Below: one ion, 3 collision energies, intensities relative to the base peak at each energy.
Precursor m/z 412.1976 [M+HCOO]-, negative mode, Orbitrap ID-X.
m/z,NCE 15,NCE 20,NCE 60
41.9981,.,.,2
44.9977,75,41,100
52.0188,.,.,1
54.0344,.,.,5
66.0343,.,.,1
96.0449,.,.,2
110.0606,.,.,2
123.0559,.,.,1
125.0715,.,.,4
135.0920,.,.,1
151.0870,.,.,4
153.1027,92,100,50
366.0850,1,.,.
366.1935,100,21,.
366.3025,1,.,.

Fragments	366.1935 C20H24N5O2-; 153.1027 C8H13N2O-
Formula	C20H25N5O2
Smiles	O=C(NC1CC1)C1CCCN1C(=O)NCc1cnn(Cc2ccccc2)c1
